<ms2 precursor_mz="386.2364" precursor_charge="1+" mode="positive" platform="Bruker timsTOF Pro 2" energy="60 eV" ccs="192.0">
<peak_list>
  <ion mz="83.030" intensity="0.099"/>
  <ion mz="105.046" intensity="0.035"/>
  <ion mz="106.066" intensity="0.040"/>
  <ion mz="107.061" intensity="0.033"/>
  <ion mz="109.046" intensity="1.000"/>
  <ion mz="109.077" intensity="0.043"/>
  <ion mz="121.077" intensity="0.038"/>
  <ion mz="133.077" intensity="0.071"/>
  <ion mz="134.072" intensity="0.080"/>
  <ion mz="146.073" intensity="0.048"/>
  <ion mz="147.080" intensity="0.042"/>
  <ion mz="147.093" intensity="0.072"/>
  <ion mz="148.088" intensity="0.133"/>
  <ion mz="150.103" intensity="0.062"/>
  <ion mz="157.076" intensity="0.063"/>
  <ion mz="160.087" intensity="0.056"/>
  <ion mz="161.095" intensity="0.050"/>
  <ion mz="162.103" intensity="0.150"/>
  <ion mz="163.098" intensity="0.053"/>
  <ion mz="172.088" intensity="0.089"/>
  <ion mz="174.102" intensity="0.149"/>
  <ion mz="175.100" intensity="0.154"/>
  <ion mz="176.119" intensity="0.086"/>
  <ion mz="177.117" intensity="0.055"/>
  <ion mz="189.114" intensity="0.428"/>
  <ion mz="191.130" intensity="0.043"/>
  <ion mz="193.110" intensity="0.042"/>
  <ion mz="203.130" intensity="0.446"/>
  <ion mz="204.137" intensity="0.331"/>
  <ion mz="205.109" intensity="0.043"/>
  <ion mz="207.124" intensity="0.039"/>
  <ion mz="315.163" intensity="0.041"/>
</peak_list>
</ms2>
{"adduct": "[M+H]+", "precursor_ion": "C21H29FN5O+", "fragments": "174.102 C10H12N3+; 157.076 C10H9N2+; 134.072 C7H8N3+; 133.077 C8H9N2+; 109.046 C7H6F+", "formula": "C21H28FN5O", "smiles": "Cc1nc(C(=O)N(C)Cc2cccc(F)c2)nc(N2CCC(N(C)C)C2)c1C"}
